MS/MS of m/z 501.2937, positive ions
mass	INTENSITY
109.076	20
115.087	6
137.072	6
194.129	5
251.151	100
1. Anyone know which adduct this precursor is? [2M+H]+
2. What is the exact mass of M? 250.1430
3. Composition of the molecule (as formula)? C12H18N4O2
4. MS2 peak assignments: 251.151 C12H19N4O2+, 194.129 C10H16N3O+, 137.072 C7H9N2O+, 115.087 C5H11N2O+, 109.076 C6H9N2+
5. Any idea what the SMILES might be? Cc1n[nH]c(C)c1CC(=O)N1CCN(C)C(=O)C1
6. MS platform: Bruker timsTOF Pro 2
7. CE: stepped 20/40/60 eV
8. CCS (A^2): 208.6
